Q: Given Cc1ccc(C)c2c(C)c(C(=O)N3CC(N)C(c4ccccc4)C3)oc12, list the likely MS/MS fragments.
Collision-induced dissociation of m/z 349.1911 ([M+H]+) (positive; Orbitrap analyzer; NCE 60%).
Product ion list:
strong (>30%): 91.0539 131.0853 187.0753
medium (5-30%): 116.0618 129.0696
weak (<5%): 115.0541 128.0619 159.0803
